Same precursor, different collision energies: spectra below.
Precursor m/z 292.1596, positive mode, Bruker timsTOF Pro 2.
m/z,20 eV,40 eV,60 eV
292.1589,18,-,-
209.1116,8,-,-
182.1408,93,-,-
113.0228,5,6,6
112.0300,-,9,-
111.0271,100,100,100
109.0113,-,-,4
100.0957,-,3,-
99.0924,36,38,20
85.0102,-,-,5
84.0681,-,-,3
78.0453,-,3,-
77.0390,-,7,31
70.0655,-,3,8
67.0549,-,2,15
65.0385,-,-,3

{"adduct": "[M+H]+", "fragments": "182.1408 C8H16N5+; 111.0271 C6H7S+; 99.0924 C5H11N2+; 67.0549 C5H7+", "formula": "C14H21N5S", "smiles": "CC(c1ccsc1)N1CCN(Cc2ncnn2C)CC1"}
